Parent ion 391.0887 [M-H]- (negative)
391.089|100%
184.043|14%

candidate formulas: C19H21ClN2O3S (-0.4 ppm), C18H23Cl2FO4 (+0.6 ppm), C12H20F4N4O2S2 (-1.0 ppm), C11H23Cl2FN6O2S (-1.2 ppm), C16H16N4O8 (-2.1 ppm); 93 CHNOPSFCl formulas within 5 ppm
formula: C19H21ClN2O3S
groups: lactam; sulfonamide; benzene ring; aryl chloride
smiles: Cc1ccc(S(=O)(=O)NCC2CC(=O)N(c3ccc(Cl)cc3)C2)c(C)c1
instrument: Orbitrap ID-X
collision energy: NCE 20
